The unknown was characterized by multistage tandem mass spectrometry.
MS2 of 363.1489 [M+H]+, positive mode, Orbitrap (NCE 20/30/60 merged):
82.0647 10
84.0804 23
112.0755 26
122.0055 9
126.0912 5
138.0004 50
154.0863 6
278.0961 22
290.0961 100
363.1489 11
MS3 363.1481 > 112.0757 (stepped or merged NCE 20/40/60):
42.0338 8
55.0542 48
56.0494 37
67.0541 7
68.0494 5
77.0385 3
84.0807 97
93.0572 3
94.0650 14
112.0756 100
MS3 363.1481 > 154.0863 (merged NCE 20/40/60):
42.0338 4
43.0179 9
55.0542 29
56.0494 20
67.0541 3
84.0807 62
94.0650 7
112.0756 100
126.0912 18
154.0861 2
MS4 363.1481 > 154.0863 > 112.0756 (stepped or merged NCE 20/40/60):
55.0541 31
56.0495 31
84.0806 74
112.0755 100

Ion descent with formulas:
C17H23N4O3S+ -(C11H13N3O2S)-> C6H10NO+
Question: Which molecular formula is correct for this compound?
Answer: C17H22N4O3S
Question: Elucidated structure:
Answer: CCC(=O)NCc1ccc(-c2noc(C3CCN(C(C)=O)CC3)n2)s1
Question: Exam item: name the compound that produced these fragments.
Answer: N-({5-[5-(1-ACETYLPIPERIDIN-4-YL)-1,2,4-OXADIAZOL-3-YL]THIOPHEN-2-YL}METHYL)PROPANAMIDE
